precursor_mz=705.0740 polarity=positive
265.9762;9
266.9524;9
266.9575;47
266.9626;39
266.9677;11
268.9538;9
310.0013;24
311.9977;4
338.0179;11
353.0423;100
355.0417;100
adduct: [2M+H]+
neutral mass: 352.0335
formula: C14H14BrFN4O
smiles: O=C(c1nn(-c2ccc(F)cc2)cc1Br)N1CCNCC1
instrument: Bruker timsTOF Pro 2
collision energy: 20/40/60 eV combined
ccs: 241.5
